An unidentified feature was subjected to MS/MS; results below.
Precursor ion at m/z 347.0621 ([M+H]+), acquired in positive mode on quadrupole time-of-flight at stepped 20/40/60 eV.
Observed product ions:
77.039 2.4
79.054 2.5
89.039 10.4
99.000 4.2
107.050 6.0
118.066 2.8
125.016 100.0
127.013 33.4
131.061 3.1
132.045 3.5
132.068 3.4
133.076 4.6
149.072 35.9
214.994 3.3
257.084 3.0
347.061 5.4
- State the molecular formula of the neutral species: C17H15ClN2O2S
- SMILES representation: Cc1ccccc1-c1noc(CS(=O)Cc2cccc(Cl)c2)n1
